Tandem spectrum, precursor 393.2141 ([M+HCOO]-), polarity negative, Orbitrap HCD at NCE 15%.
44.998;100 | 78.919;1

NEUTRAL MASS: 348.2161
FORMULA: C18H28N4O3
SMILES: O=C(C(O)C1CCOCC1)N1CCC(c2nnc3n2CCCC3)CC1
